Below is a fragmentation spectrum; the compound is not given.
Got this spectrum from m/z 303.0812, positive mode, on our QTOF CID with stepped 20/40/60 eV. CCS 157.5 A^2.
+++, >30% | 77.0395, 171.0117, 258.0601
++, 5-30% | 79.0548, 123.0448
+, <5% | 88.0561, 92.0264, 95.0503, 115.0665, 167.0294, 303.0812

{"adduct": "[M+H]+", "neutral_mass": "302.0737", "neutral_losses": "CH3NO (formamide (or NH3 + CO)) to 258.0601", "formula": "C12H15FN2O4S", "rdbe": "6", "groups": "amide; methoxy; sulfonamide; benzene ring; pyrrolidine", "smiles": "c1ccc(OC)c(S(=O)(=O)N2CC(F)CC2C(N)=O)c1"}
